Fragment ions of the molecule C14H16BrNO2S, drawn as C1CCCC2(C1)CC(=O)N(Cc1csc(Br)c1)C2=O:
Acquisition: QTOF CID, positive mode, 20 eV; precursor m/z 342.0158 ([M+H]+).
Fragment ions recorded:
mz,intensity,formula
95.0854,30,C7H11+
109.1014,74,C8H13+
123.0806,37,C8H11O+
124.1126,27,C8H14N+
152.1074,337,C9H14NO+
174.9219,530,C5H4BrS+
180.1026,999,C10H14NO2+
262.0909,26,C14H16NO2S+
342.0146,177,C14H17BrNO2S+
CCS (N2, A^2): 167.4
